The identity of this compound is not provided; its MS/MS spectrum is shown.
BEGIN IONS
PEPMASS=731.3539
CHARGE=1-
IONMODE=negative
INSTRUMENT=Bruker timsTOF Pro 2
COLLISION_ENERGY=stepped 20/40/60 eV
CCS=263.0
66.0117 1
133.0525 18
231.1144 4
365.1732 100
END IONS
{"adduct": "[2M-H]-", "formula": "C19H22N6O2", "name": "7-methyl-N-{[3-(2-methylbutanamido)phenyl]methyl}-[1,2,4]triazolo[1,5-a]pyrimidine-2-carboxamide", "smiles": "CCC(C)C(=O)Nc1cccc(CNC(=O)c2nc3nccc(C)n3n2)c1"}
